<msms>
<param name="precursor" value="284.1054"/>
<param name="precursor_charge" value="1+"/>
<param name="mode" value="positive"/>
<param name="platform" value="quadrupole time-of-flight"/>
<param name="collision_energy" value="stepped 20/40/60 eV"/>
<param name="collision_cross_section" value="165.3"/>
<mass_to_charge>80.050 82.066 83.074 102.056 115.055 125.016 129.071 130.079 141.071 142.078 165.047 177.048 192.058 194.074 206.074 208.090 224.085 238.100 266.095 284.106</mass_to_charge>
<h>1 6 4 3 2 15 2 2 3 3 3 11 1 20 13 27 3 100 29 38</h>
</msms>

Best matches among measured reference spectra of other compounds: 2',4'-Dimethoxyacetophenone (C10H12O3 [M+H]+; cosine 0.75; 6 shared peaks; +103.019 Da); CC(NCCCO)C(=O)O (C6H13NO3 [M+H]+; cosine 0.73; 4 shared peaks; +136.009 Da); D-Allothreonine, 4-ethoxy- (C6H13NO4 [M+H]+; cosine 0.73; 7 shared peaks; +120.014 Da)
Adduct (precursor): [M+H]+
Possible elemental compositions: C10H19FNO5P (-1.3 ppm), C11H19ClFNO4 (-1.9 ppm), C14H18ClNO3 (+2.1 ppm), C9H19Cl2N5O (+5.1 ppm), C15H13N3O3 (+8.6 ppm); 30 CHNOPSFCl formulas within 10 ppm
Give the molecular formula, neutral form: C14H18ClNO3
Functional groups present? amide; alcohol; methoxy; benzene ring; pyrrolidine; aryl chloride
Elucidated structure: COCC(=O)N1CCC(O)(Cc2cccc(Cl)c2)C1
Putative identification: 1-{3-[(3-chlorophenyl)methyl]-3-hydroxypyrrolidin-1-yl}-2-methoxyethan-1-one
